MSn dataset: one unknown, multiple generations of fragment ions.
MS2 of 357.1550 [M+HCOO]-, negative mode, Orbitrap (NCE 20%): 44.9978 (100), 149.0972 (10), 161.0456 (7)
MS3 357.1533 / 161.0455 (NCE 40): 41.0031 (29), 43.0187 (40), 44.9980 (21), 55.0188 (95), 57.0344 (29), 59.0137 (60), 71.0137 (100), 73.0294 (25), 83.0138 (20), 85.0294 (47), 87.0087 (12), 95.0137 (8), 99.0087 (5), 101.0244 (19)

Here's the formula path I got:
C17H25O8-, minus C11H16O3 gives C6H9O5-
1. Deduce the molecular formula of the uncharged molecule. C16H24O6
2. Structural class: Lipids and lipid-like molecules > Prenol lipids > Terpene glycosides
3. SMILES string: Cc1ccc(C(C)C)c(OC2OC(CO)C(O)C(O)C2O)c1
4. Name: Thymol beta-D-glucopyranoside
5. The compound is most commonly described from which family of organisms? Asteraceae
